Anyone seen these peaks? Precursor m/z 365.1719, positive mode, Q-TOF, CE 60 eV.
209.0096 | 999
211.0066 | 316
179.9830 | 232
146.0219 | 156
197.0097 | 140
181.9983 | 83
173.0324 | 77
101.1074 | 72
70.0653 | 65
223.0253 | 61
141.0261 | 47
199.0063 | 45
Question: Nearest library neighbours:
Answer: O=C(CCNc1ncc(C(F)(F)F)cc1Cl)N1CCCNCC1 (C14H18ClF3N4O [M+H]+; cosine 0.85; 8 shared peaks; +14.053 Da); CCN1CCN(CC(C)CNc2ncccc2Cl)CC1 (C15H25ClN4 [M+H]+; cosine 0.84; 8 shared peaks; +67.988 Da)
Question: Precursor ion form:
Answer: [M+H]+
Question: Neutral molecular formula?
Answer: C16H24ClF3N4
Question: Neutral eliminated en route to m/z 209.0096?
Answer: C9H20N2
Question: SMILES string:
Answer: n1cc(C(F)(F)F)cc(Cl)c1NCC(C(C)C)N1CCN(C)CC1
Question: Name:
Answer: 3-chloro-N-[3-methyl-2-(4-methylpiperazin-1-yl)butyl]-5-(trifluoromethyl)pyridin-2-amine
